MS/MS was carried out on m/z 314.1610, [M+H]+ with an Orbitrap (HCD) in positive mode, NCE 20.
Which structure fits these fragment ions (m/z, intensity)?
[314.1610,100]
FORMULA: C16H19N5O2
